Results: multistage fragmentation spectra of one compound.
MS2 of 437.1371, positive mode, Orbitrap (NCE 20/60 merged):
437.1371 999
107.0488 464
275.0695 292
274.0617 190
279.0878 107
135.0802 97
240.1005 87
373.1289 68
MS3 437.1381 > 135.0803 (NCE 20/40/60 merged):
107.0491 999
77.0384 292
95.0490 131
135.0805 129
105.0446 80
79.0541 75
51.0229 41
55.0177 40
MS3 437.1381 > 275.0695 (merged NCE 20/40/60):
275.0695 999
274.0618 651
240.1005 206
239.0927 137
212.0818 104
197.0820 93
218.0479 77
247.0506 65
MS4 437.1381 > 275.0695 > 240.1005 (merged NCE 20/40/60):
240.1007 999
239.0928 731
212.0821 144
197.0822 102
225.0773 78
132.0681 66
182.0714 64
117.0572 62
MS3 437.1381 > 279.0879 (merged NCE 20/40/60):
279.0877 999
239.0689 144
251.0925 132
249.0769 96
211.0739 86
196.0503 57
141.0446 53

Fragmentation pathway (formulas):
C23H22ClN4O3+ -(C14H11ClN4O2)-> C9H11O+
C23H22ClN4O3+ -(C10H10O2)-> C13H12ClN4O+ -(Cl)-> C13H12N4O+
C23H22ClN4O3+ -(C8H11ClO)-> C15H11N4O2+
So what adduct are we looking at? [M+H]+
From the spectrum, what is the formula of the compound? C23H21ClN4O3
Inferred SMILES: CCOc1ccc(CC(=O)Nc2cc(-c3cn4nc(OC)ccc4n3)ccc2Cl)cc1
